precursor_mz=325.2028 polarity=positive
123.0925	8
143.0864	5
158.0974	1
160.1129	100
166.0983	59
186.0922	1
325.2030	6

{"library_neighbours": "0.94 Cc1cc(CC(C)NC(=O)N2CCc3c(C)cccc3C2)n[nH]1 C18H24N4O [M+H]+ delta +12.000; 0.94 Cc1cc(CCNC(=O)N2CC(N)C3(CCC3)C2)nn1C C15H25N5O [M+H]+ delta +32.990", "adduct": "[M+H]+", "candidate_formulas": "C19H24N4O (+1.6 ppm), C18H29ClN2O (-4.1 ppm), C16H30F2O2S (+6.4 ppm), C13H29ClN4O3 (+8.3 ppm); 25 CHNOPSFCl formulas within 10 ppm", "formula": "C19H24N4O", "precursor_ion": "C19H25N4O+", "smiles": "Cc1cc(CC(C)NC(=O)N2Cc3ccccc3C3(CC3)C2)n[nH]1", "instrument": "Bruker timsTOF Pro 2", "collision_energy": "20 eV", "ccs": "183.9"}
